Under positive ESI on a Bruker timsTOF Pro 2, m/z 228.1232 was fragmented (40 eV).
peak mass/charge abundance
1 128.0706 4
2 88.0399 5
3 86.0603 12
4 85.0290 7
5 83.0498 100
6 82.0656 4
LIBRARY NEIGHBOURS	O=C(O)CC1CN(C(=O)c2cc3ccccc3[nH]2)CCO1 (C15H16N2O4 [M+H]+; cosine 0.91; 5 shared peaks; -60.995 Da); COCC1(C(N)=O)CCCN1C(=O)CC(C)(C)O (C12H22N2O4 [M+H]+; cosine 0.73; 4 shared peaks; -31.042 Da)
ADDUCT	[M+H-CH3OH]+
FORMULA	C12H21NO5
NAME	2-[4-(3-methoxy-3-methylbutanoyl)morpholin-2-yl]acetic acid
SMILES	COC(C)(C)CC(=O)N1CCOC(CC(=O)O)C1
